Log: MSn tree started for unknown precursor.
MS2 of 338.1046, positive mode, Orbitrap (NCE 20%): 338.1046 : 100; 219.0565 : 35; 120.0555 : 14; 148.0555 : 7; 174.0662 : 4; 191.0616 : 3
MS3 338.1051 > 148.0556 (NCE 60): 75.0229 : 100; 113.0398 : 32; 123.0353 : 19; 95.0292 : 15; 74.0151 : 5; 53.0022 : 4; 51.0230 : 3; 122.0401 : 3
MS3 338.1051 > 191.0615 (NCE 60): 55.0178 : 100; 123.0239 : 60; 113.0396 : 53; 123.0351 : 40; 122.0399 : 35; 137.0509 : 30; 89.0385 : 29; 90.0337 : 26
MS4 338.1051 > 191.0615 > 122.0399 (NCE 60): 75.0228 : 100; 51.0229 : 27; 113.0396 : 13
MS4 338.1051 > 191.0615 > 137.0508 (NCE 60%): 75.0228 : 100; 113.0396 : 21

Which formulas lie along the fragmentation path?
C17H13FN5O2+ -(C7H5N3O)-> C10H8FN2O+ -(C3H2O)-> C7H6FN2+
{"adduct": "[M+H]+", "formula": "C17H12FN5O2", "smiles": "Fc1ccccc1-c1nnc(CCc2nc(-c3ccccn3)no2)o1"}
